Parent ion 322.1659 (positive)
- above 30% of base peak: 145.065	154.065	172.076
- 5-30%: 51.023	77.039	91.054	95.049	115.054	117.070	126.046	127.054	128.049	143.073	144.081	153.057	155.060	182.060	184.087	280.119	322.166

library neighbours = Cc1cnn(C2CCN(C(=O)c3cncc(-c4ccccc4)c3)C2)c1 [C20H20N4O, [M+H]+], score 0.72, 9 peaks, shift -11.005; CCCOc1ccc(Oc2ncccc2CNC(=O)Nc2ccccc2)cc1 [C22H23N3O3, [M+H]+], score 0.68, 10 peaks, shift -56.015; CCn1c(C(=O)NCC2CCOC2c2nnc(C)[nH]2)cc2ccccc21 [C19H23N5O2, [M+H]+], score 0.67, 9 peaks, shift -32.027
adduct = [M+H]+
formula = C18H19N5O
fragments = 280.119 C15H14N5O+; 182.060 C12H8NO+; 154.065 C11H8N+; 153.057 C11H7N+; 77.039 C6H5+
diagnostic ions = 77.039 = phenyl
smiles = CC(C)n1ncnc1CNC(=O)c1cncc(-c2ccccc2)c1
name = 5-phenyl-N-{[1-(propan-2-yl)-1H-1,2,4-triazol-5-yl]methyl}pyridine-3-carboxamide
instrument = Orbitrap ID-X, MSn scans merged into one pseudo-MS2
collision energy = stepped or merged NCE 20/30/40/45/60
